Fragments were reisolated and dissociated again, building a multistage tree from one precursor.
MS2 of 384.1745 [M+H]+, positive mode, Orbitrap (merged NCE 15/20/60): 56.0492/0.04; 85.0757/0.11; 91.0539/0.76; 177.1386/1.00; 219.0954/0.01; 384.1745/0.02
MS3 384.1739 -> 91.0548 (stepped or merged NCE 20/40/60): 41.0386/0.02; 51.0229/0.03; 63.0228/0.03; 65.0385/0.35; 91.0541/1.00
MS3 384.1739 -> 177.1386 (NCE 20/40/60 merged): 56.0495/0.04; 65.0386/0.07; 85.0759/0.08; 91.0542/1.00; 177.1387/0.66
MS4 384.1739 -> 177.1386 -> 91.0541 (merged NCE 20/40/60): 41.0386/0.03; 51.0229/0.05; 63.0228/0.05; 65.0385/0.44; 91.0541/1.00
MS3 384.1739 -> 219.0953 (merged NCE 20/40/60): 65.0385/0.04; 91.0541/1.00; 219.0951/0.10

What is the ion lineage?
C21H26N3O2S+ -(C14H19N3O2S)-> C7H7+
C21H26N3O2S+ -(C10H9NO2S)-> C11H17N2+ -(C4H10N2)-> C7H7+
C21H26N3O2S+ -(C9H11NO2)-> C12H15N2S+
formula: C21H25N3O2S
smiles: CCOC(=O)c1ccc(NC(=S)N2CCN(Cc3ccccc3)CC2)cc1
